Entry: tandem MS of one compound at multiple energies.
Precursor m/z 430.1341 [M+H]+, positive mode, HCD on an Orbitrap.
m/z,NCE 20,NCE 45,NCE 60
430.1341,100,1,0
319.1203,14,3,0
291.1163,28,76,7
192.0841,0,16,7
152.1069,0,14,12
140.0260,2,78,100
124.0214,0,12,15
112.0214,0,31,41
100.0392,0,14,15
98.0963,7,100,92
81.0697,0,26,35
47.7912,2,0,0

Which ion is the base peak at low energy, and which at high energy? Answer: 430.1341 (C22H25ClN3O2S+) and 140.0260 (C7H7ClN+), respectively.
Q: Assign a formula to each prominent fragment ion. 319.1203 C17H20ClN2O2+, 291.1163 C15H19N2O2S+, 192.0841 C11H14NS+, 152.1069 C9H14NO+, 140.0260 C7H7ClN+, 124.0214 C6H6NS+, 112.0214 C5H6NS+, 100.0392 C4H6NO2+. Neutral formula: C22H24ClN3O2S. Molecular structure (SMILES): O=C(C1CC(=O)N(c2ccc(Cl)cc2)C1)N1CCC(CSc2ccccn2)CC1.
